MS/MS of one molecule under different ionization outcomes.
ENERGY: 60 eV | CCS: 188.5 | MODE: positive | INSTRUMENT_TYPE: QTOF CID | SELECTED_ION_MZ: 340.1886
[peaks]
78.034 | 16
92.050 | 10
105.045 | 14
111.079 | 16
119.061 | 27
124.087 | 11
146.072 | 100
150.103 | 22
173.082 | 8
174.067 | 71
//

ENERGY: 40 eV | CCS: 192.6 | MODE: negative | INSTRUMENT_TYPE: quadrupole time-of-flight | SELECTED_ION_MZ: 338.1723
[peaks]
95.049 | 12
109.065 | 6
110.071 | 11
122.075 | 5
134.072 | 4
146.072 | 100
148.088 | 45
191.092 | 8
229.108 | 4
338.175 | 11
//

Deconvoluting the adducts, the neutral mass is 339.1813 from 340.1886 as [M+H]+, 339.1796 from 338.1723 as [M-H]-.
- what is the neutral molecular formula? C17H21N7O
- MS2 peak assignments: from the [M+H]+ precursor, 174.067 C9H8N3O+, 150.103 C8H12N3+, 146.072 C8H8N3+, 119.061 C7H7N2+, 78.034 C5H4N+
- SMILES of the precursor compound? CCc1nnc2n1CC(NC(=O)c1cnc3c(c1)c(C)nn3C)CC2
